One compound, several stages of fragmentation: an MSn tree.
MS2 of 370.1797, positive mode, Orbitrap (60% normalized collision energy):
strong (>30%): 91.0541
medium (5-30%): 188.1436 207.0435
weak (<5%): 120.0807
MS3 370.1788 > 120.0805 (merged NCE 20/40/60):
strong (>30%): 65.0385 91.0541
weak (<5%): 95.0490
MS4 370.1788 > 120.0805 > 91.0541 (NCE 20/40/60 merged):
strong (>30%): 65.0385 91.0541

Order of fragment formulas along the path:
C20H25ClN5+ -(C12H15ClN4)-> C8H10N+ -(CH3N)-> C7H7+
Adduct	[M+H]+
Formula	C20H24ClN5
Name	N-((3S,4S)-1-benzyl-4-methylpiperidin-3-yl)-2-chloro-N-methyl-7H-pyrrolo[2,3-d]pyrimidin-4-amine
Smiles	CC1CCN(Cc2ccccc2)CC1N(C)c1nc(Cl)nc2[nH]ccc12
